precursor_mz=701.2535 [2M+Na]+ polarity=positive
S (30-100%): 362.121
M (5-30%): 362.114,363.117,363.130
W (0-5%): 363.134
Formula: C15H16F3N5O
Instrument: Bruker timsTOF Pro 2
Collision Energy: 20 eV
Ccs: 242.7
